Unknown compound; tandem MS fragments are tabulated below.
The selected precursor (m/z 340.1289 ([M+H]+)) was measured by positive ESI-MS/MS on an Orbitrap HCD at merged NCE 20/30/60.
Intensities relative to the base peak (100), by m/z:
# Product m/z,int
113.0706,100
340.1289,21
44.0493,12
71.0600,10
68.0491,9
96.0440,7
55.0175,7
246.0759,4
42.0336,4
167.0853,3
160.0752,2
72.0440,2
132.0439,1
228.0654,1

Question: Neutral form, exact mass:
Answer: 339.1219
Question: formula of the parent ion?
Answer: C18H18N3O4+
Question: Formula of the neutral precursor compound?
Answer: C18H17N3O4
Question: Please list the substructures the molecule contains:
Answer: amide; phenol; benzene ring; pyridine
Question: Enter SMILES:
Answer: c1(C(=O)Nc2onc(C)c2C)c(O)c2cccc3c2n(c1=O)CCC3
